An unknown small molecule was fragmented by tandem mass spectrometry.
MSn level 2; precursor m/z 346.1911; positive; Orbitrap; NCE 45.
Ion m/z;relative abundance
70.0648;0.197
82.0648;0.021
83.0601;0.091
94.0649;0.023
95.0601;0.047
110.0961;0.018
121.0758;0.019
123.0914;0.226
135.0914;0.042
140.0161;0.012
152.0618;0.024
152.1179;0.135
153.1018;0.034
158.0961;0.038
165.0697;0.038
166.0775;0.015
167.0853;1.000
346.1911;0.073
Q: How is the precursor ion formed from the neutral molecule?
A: [M+H]+
Q: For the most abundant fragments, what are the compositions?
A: 167.0853 C13H11+, 165.0697 C13H9+, 152.1179 C8H14N3+, 135.0914 C8H11N2+, 123.0914 C7H11N2+, 95.0601 C5H7N2+, 83.0601 C4H7N2+, 70.0648 C4H8N+
Q: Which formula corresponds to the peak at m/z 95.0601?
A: C5H7N2+
Q: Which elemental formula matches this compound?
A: C22H23N3O
Q: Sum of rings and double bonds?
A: 13
Q: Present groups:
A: amide, benzene ring, imidazole
Q: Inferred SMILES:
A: Cc1nccn1CC1CN(C(=O)C(c2ccccc2)c2ccccc2)C1
Q: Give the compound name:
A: 1-{3-[(2-methyl-1H-imidazol-1-yl)methyl]azetidin-1-yl}-2,2-diphenylethan-1-one
